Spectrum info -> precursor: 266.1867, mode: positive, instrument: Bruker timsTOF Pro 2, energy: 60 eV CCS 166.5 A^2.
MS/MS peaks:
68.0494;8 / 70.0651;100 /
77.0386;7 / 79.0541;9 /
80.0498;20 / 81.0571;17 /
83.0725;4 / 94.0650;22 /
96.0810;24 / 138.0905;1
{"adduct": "[M+H]+", "neutral_mass": "265.1790", "precursor_ion": "C14H24N3O2+", "fragments": "96.0810 C6H10N+, 94.0650 C6H8N+, 83.0725 C5H9N+, 81.0571 C5H7N+, 80.0498 C5H6N+, 70.0651 C4H8N+, 68.0494 C4H6N+", "diagnostic_ions": "70.0651 = pyrrolinium (proline/pyrrolidine immonium)", "formula": "C14H23N3O2", "rdbe": "5", "groups": "amide, tertiary amine, pyrrolidine", "smiles": "CNC(=O)C1CCCN1Cc1ncc(C(C)(C)C)o1"}
